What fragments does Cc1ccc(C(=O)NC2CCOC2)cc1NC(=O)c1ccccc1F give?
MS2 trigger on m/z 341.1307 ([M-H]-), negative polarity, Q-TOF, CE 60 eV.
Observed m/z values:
strong (>30%): 75.0242 95.0304 132.0453
medium (5-30%): 131.0367 157.0413 245.0917
weak (<5%): 175.0509 208.0741 215.0824
